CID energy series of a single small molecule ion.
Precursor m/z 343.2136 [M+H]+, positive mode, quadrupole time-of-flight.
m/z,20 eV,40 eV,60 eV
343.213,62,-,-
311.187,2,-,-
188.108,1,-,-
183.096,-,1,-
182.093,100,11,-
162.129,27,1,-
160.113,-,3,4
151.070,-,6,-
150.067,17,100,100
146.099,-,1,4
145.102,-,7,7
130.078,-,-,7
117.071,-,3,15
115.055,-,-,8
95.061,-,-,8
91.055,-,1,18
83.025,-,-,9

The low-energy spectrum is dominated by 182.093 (C8H12N3O2+), the high-energy spectrum by 150.067 (C7H8N3O+).
FORMULA: C19H26N4O2
SMILES: COCCc1cc(NC(=O)N2CCC(c3ccccc3)C2C)n(C)n1
NAME: N-[3-(2-methoxyethyl)-1-methyl-1H-pyrazol-5-yl]-2-methyl-3-phenylpyrrolidine-1-carboxamide
